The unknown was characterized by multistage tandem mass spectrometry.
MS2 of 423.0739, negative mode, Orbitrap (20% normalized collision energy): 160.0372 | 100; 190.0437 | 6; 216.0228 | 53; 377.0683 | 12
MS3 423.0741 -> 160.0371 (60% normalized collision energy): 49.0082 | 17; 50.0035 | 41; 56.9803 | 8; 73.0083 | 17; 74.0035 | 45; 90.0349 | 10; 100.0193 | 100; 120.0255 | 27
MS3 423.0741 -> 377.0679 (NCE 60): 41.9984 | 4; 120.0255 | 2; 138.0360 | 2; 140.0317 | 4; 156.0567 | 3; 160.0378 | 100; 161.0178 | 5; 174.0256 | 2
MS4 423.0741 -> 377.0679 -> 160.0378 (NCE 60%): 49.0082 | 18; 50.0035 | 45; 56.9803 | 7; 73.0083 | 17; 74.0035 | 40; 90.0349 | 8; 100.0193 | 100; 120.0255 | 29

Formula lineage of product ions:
C18H14F3N4O3S- -(C11H9N3O3S)-> C7H5F3N-
C18H14F3N4O3S- -(CH2O2)-> C17H12F3N4OS- -(C10H7N3OS)-> C7H5F3N-
Which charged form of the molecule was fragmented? [M+HCOO]-. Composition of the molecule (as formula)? C17H13F3N4OS. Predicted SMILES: n1ccnc(CNC(=O)Nc2ccc(C(F)(F)F)cc2)c1-c1ccsc1.
